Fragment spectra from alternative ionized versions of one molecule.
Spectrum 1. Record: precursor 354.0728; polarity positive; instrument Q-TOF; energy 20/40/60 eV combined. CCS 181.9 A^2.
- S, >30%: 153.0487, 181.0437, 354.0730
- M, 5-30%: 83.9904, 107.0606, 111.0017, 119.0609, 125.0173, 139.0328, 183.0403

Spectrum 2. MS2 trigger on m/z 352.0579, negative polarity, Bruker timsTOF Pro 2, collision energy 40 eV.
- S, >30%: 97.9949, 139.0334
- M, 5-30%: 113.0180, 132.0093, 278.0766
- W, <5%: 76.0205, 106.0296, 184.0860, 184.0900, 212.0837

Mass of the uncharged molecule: 353.0655 from 354.0728 as [M+H]+; 353.0652 from 352.0579 as [M-H]-.
Which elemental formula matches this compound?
C15H13F2N3O3S
Assigned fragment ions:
from the [M+H]+ precursor, 139.0328 C6H7N2S+; 125.0173 C5H5N2S+; 111.0017 C4H3N2S+; 107.0606 C6H7N2+; 83.9904 C3H2NS+
Structural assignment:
FC1(F)Oc2ccc(NC(=O)CSc3nccn3C3CC3)cc2O1
So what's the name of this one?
2-[(1-cyclopropyl-1H-imidazol-2-yl)sulfanyl]-N-(2,2-difluoro-1,3-dioxaindan-5-yl)acetamide
